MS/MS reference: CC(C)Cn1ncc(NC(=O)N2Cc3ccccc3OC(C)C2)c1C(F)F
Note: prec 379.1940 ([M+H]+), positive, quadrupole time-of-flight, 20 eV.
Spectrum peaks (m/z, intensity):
- +++ [>30%]: 379.194, 359.188
- ++ [5-30%]: 339.182, 323.132, 303.125, 273.153, 253.147, 216.095, 164.108
- + [<5%]: 233.140, 217.092, 196.089, 190.087
